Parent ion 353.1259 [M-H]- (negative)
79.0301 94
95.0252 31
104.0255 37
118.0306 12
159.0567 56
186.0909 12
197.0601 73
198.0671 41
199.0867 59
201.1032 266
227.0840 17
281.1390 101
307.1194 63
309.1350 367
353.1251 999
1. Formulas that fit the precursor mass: C18H18N4O4 (+1.0 ppm), C11H24ClN6O3P (-1.2 ppm), C13H24F2N4OS2 (-7.9 ppm), C15H28Cl2N2OS (+9.1 ppm); 80 CHNOPSFCl formulas within 10 ppm
2. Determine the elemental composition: C18H18N4O4
3. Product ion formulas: 309.1350 C17H17N4O2-, 281.1390 C16H17N4O-, 201.1032 C12H13N2O-
4. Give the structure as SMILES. O=C(Nc1cccc(C(=O)N2CCCCC2C(=O)O)c1)c1cnccn1
5. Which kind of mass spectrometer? Bruker timsTOF Pro 2
6. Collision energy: 20/40/60 eV combined
7. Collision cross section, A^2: 192.8
